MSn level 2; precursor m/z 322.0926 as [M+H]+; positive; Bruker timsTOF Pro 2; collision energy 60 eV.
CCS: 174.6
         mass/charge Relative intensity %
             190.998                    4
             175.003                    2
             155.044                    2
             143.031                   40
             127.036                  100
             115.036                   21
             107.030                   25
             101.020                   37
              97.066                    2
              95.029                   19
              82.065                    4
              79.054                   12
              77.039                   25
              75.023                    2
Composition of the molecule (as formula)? C13H17F2NO4S. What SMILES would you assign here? Cc1cc(F)c(S(=O)(=O)NCC2CCC(CO)O2)c(F)c1. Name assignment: 2,6-difluoro-N-{[(2R,5S)-5-(hydroxymethyl)oxolan-2-yl]methyl}-4-methylbenzene-1-sulfonamide.
